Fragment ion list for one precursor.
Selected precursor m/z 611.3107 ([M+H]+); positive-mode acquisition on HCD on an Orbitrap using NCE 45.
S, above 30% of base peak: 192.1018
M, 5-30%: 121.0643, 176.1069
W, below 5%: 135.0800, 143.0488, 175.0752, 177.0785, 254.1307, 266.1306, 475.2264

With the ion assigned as [M+H]+, the free molecule has mass 611.3107 - 1.0073 = 610.3034.
Mass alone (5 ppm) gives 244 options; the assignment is C37H42N2O6, error -1.4 ppm, RDBE 18.
Assigned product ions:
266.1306 C18H18O2+, loss of C19H25N2O4
192.1018 C11H14NO2+, loss of C26H29NO4
176.1069 C11H14NO+, loss of C26H29NO5
135.0800 C9H11O+, loss of C28H32N2O5
121.0643 C8H9O+, loss of C29H34N2O5; methoxybenzyl
Parts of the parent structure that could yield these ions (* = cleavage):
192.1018 *C1c2cc(O)c(OC)cc2CCN1C
135.0800 *C(*)Cc1ccc(OC)cc1
121.0643 *Cc1ccc(OC)cc1
Ontology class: Organoheterocyclic compounds > Isoquinolines and derivatives > Benzylisoquinolines
Occurrence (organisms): Nelumbo nucifera
Result: Isoliensinine | C37H42N2O6 | COc1ccc(CC2c3cc(Oc4cc(CC5c6cc(O)c(OC)cc6CCN5C)ccc4O)c(OC)cc3CCN2C)cc1
